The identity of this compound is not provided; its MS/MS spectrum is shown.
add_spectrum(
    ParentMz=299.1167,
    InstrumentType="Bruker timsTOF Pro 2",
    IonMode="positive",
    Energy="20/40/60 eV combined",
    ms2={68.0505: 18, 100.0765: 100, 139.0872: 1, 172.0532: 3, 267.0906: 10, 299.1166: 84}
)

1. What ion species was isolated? [M+H]+
2. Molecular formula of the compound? C14H19ClN2O3
3. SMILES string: COC1CNC(C(=O)NCCOc2ccc(Cl)cc2)C1
